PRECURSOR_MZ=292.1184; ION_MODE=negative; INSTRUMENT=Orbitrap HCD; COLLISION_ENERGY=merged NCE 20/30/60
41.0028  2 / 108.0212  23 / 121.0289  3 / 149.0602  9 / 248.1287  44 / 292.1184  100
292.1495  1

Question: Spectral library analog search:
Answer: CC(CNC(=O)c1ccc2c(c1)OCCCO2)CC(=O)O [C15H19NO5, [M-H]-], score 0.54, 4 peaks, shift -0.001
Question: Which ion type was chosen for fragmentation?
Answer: [M-H]-
Question: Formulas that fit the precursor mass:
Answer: C10H20ClN5O3 (+0.7 ppm), C15H19NO5 (-2.2 ppm), C16H20FNOS (+2.4 ppm), C6H18F3N7OS (+3.8 ppm), C8H19N7O3S (-4.5 ppm); 10 CHNOPSFCl formulas within 5 ppm
Question: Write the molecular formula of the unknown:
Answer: C15H19NO5
Question: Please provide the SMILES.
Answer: c12ccc(C(=O)NC(C(=O)O)C(C)C)cc1OCCCO2
